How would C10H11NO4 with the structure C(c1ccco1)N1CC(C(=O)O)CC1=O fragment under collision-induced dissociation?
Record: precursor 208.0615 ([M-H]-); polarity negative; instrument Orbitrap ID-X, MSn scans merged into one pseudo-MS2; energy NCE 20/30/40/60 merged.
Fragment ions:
<peaks>
208.0606,100
164.0709,40
41.9981,24
178.0504,6
</peaks>
